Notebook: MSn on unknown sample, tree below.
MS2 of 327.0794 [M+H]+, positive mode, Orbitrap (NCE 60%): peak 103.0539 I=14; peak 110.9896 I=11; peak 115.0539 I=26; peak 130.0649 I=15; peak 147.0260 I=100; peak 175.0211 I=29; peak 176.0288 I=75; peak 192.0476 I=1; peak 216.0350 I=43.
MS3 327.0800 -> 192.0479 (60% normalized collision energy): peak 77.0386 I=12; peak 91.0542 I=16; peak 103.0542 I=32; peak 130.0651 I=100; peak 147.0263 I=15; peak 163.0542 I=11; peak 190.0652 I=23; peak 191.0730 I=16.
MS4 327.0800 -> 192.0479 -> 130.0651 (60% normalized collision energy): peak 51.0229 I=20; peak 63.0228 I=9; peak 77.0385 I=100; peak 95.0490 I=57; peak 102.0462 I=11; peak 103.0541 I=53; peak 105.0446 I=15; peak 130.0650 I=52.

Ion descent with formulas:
C17H15N2O3S+ -(C7H5NO2)-> C10H10NOS+ -(CH2OS)-> C9H8N+
Molecular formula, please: C17H14N2O3S. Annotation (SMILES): s1c(-c2ccco2)ccc1C(O)CNc1nc2ccccc2o1.
